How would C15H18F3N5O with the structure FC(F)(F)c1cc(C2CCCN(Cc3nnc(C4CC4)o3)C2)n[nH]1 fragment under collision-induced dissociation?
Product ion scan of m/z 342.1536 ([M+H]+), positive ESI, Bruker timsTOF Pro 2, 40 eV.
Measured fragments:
strong, >30%: 232.1062 [C10H13F3N3+] | medium, 5-30%: 189.0640 [C8H8F3N2+], 169.0574 [C8H7F2N2+] | weak, <5%: 203.0797 [C9H10F3N2+]
